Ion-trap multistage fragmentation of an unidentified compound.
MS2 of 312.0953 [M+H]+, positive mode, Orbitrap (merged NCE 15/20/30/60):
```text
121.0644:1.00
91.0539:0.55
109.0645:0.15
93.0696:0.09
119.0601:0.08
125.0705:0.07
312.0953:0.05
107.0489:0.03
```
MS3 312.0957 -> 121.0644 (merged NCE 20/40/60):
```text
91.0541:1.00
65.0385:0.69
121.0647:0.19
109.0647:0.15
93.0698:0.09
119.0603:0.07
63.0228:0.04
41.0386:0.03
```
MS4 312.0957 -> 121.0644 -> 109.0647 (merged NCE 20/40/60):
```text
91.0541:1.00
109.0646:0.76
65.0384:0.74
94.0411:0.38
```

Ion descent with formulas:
C14H13F3N3O2+ -(C6H4F3N3O)-> C8H9O+ -(C)-> C7H9O+
{"formula": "C14H12F3N3O2", "smiles": "COc1ccccc1CNC(=O)c1nccc(C(F)(F)F)n1"}
